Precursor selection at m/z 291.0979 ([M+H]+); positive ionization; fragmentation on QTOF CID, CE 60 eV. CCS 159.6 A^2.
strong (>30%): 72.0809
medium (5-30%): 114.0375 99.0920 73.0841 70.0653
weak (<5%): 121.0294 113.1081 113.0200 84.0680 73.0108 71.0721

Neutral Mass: 290.0901
Fragments: 99.0920 C5H11N2+, 72.0809 C4H10N+, 70.0653 C4H8N+
Formula: C12H16F2N2O2S
Rdbe: 5
Groups: tertiary amine; sulfonamide; benzene ring; piperazine; aryl fluoride
Smiles: CCN1CCN(S(=O)(=O)c2ccc(F)c(F)c2)CC1
Name: 1-(3,4-difluorobenzenesulfonyl)-4-ethylpiperazine
